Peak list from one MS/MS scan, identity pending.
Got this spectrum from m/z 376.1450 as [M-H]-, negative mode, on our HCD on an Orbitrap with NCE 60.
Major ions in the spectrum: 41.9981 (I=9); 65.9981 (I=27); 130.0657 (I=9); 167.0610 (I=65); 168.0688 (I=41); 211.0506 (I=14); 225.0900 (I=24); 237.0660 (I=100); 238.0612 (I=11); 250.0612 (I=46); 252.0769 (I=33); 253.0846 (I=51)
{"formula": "C22H20FN3O2", "smiles": "Cc1[nH]c2ccccc2c1C1=C(NCCc2ccc(F)cc2)C(=O)N(C)C1=O", "name": "IM-12"}
